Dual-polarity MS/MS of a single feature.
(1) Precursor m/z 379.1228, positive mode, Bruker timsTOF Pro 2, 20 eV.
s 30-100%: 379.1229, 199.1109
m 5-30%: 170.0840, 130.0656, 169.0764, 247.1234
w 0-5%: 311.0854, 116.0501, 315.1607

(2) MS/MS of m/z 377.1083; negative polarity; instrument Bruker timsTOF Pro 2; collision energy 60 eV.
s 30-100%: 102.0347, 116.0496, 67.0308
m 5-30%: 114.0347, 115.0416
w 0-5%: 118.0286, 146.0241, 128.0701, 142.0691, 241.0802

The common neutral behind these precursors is 378.1155 from 379.1228 as [M+H]+, 378.1156 from 377.1083 as [M-H]-.
{"formula": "C20H18N4O2S", "fragments": "from the [M+H]+ precursor, 311.0854 C17H15N2O2S+; 170.0840 C11H10N2+; 169.0764 C11H9N2+; 130.0656 C9H8N+", "smiles": "c1cc(C#N)cc(CS(=O)(=O)N2CC(n3ccnc3)Cc3ccccc32)c1"}
